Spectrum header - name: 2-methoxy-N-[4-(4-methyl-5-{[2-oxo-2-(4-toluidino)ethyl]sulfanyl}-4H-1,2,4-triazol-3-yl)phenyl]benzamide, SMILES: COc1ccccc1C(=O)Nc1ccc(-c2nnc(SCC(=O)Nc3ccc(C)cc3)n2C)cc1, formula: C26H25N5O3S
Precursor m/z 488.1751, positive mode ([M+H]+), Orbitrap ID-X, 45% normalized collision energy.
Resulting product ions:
135.044(100) [C8H7O2+], 254.081(47), 308.103(37), 339.091(4) [C17H15N4O2S+], 341.106(10) [C17H17N4O2S+], 381.102(25) [C19H17N4O3S+], 488.174(3) [C26H26N5O3S+]
